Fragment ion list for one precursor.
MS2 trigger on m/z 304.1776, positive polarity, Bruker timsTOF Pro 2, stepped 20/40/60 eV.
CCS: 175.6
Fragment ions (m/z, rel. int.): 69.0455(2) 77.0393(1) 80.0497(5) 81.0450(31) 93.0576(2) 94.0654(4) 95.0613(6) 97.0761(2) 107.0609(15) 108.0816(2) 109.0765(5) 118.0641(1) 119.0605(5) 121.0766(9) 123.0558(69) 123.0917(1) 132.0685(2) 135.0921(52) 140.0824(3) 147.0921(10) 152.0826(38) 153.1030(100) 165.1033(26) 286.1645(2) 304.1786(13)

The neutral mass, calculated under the [M+H]+ assumption, is 304.1776 - 1.0073 = 303.1703 Da.
10 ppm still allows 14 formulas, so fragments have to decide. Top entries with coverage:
C12H22FN5O3 -1.1 ppm, 96%
C15H21N5O2 +2.6 ppm, 99%
C13H26N3O3P -2.8 ppm, 96%
C12H25N5O2S -8.5 ppm, 95%
Best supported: C15H21N5O2, mass error +2.6 ppm, RDBE 8.
Given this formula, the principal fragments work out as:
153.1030 C8H13N2O+, loss of C7H9N3O
152.0826 C7H10N3O+, loss of C8H12N2O
135.0921 C8H11N2+, loss of C7H11N3O2
123.0558 C6H7N2O+, loss of C9H15N3O
81.0450 C4H5N2+, loss of C11H17N3O2
For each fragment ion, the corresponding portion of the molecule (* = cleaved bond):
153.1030 *C1CCCOC1c1ccn[nH]1
152.0826 *CNC(=O)c1cc(C)nn1C
123.0558 *C(=O)c1cc(C)nn1C
Final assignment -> 1,3-dimethyl-N-{[(2R,3S)-2-(1H-pyrazol-5-yl)oxan-3-yl]methyl}-1H-pyrazole-5-carboxamide, C15H21N5O2, Cc1cc(C(=O)NCC2CCCOC2c2ccn[nH]2)n(C)n1
